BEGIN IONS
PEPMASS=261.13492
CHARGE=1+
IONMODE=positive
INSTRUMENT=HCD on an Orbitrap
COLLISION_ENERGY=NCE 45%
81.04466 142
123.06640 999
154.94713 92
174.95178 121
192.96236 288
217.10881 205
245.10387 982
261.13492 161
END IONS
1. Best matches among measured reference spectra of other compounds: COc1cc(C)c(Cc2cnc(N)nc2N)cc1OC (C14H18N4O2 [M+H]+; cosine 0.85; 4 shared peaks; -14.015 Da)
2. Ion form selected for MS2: [M+H]+
3. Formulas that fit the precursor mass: C13H16N4O2 (+1.2 ppm), C10H17FN4O3 (-3.2 ppm), C10H20ClF3N2 (+3.6 ppm), C8H17ClN8 (+4.5 ppm); 6 CHNOPSFCl formulas within 5 ppm
4. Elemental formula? C13H16N4O2
5. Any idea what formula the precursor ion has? C13H17N4O2+
6. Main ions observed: 245.10387 C12H13N4O2+, 217.10881 C11H13N4O+, 123.06640 C5H7N4+
7. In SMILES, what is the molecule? COc1ccc(Cc2cnc(N)nc2N)cc1OC
8. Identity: Diaveridine
